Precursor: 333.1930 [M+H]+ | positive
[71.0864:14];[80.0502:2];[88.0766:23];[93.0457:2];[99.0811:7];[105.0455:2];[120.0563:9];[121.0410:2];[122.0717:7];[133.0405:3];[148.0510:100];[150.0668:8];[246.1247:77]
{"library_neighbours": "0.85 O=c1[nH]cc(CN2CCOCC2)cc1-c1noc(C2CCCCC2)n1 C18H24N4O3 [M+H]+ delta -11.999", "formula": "C17H24N4O3", "fragments": "246.1247 C13H16N3O2+; 148.0510 C7H6N3O+; 88.0766 C4H10NO+", "neutral_losses": "C4H9NO (morpholine) to 246.1247", "groups": "tertiary amine, pyridine, morpholine", "smiles": "CCC(C)Cc1nc(-c2cc(CN3CCOCC3)c[nH]c2=O)no1", "instrument": "Bruker timsTOF Pro 2", "collision_energy": "40 eV", "ccs": "192.4"}
